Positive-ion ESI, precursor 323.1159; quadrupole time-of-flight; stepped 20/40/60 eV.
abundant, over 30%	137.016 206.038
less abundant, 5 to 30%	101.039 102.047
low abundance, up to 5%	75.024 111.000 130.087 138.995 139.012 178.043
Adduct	[M+H]+
Formula	C16H19ClN2O3
Smiles	Cc1nc(CN(CC(=O)O)C(C)C)oc1-c1ccc(Cl)cc1
